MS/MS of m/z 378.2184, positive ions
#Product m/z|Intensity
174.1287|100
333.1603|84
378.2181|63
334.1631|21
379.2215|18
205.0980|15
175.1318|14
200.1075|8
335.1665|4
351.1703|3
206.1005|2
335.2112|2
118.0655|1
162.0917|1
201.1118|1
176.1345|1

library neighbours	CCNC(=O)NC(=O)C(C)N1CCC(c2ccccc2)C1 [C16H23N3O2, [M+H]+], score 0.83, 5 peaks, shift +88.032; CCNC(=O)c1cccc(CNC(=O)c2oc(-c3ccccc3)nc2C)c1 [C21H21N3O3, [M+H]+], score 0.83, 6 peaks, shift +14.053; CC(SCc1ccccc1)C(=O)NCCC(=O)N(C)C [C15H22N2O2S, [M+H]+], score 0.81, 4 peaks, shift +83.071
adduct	[M+H]+
candidate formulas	C20H28FN3O3 (-0.9 ppm), C23H27N3O2 (+2.1 ppm), C12H29F2N5O6 (+6.7 ppm); 44 CHNOPSFCl formulas within 10 ppm
formula	C23H27N3O2
fragments	333.1603 C21H21N2O2+, 205.0980 C11H13N2O2+, 200.1075 C13H14NO+, 174.1287 C12H16N+
groups	amide, benzene ring, indole
smiles	CCNC(=O)c1cccc(CNC(=O)c2cn(CC(C)C)c3ccccc23)c1
instrument	Bruker timsTOF Pro 2
collision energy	20 eV
ccs	200.6
